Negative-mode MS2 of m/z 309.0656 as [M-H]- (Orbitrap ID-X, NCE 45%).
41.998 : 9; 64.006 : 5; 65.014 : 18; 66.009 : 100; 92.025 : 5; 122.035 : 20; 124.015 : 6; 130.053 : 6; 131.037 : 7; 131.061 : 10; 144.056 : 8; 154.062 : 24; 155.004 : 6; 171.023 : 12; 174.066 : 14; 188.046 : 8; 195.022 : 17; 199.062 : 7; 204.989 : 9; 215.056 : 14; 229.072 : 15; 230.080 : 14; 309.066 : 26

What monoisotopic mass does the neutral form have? 310.0736
Q: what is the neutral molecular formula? C12H14N4O4S
State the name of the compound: sulfadimethoxine
Proposed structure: COc1cc(NS(=O)(=O)c2ccc(N)cc2)nc(OC)n1
